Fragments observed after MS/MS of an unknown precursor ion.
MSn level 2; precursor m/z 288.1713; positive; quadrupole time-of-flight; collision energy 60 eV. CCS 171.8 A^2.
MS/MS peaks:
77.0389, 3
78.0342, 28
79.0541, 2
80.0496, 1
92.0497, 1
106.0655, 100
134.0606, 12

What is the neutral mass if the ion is [M+H]+? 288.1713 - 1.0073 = 287.1640 Da.
formula_candidates=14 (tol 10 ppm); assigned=C16H21N3O2; error=+2.3 ppm; rdbe=8
Main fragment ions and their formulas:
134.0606 C8H8NO+, loss of C8H14N2O
106.0655 C7H8N+, loss of C9H14N2O2
78.0342 C5H4N+, loss of C11H18N2O2
Compound: O=C1CN(C(=O)CCc2ccccn2)C2CCCCC2N1; Formula: C16H21N3O2
